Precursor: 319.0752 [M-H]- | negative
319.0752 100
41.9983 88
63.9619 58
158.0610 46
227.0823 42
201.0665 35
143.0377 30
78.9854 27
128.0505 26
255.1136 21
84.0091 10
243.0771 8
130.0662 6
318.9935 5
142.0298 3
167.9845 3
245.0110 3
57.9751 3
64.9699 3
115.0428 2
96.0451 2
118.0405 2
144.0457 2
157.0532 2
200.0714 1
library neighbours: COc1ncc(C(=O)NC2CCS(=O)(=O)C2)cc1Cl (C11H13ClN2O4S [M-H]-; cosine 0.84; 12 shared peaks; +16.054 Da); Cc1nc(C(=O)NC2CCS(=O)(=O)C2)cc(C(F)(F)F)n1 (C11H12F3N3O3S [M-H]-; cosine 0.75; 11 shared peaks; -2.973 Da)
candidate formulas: C12H14F2N2O6 (+1.5 ppm), C15H16N2O4S (-1.9 ppm), C17H17ClO4 (+2.9 ppm); 41 CHNOPSFCl formulas within 5 ppm
formula: C15H16N2O4S
fragments: 255.1136 C15H15N2O2-, 227.0823 C13H11N2O2-, 201.0665 C11H9N2O2-, 158.0610 C10H8NO-, 128.0505 C9H6N-, 78.9854 CH3O2S-, 63.9619 O2S-, 41.9983 CNO-
smiles: COc1ccc2nccc(C(=O)NC3CCS(=O)(=O)C3)c2c1
instrument: Orbitrap ID-X, MSn scans merged into one pseudo-MS2
collision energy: stepped or merged NCE 20/30/40/60
